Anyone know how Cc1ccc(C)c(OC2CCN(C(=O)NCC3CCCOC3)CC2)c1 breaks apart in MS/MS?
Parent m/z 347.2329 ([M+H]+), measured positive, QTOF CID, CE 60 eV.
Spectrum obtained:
  77.039: 21 [C6H5+]
  79.055: 24 [C6H7+]
  84.082: 14 [C5H10N+]
  91.055: 15 [C7H7+]
  93.070: 4 [C7H9+]
  103.055: 19 [C8H7+]
  105.071: 100 [C8H9+]
  107.086: 10 [C8H11+]
  119.086: 6 [C9H11+]
  121.065: 14 [C8H9O+]
  123.081: 8 [C8H11O+]
  131.073: 4
  132.081: 3
  133.102: 8 [C10H13+]
  135.081: 21 [C9H11O+]
  146.073: 4 [C10H10O+]
  149.061: 3
  159.081: 5 [C11H11O+]
  161.097: 10 [C11H13O+]
